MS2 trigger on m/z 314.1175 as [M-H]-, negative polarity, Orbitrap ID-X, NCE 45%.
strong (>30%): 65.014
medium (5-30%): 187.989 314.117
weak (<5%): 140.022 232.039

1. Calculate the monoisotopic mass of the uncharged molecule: 315.1253
2. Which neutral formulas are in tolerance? C11H23F2N3OS2 (-0.9 ppm), C13H21N3O4S (-1.6 ppm), C14H22NO5P (+3.9 ppm); 22 CHNOPSFCl formulas within 5 ppm
3. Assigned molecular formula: C13H21N3O4S
4. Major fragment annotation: 187.989 C5H4N2O4S-, 65.014 C3HN2-
5. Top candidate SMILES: C1CCCC(N(CC)S(=O)(=O)c2cc(C(=O)OC)n[nH]2)C1
6. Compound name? methyl 5-[cyclohexyl(ethyl)sulfamoyl]-1H-pyrazole-3-carboxylate
